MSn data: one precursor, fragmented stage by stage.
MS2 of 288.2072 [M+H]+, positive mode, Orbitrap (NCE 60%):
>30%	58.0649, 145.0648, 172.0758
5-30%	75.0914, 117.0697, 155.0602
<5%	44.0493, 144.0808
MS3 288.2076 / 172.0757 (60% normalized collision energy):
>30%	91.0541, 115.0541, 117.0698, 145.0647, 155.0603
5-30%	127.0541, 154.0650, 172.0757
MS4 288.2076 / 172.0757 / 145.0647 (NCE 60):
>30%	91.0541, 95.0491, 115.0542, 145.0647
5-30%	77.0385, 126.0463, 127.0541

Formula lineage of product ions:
C17H26N3O+, minus C6H16N2 gives C11H10NO+, minus CHN gives C10H9O+
{"formula": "C17H25N3O", "class": "Substituted pyrroles", "smiles": "C(c1c[nH]cc1-c1ccc(OC(C)C)cc1)N(C)CCN"}
